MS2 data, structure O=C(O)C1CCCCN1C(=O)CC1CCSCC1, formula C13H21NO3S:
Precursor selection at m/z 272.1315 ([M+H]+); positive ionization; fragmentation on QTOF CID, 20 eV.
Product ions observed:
large (> 30 %): 143.053; 130.087
medium (5–30 %): 99.027; 115.058; 84.082
Ion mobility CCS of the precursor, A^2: 225.2
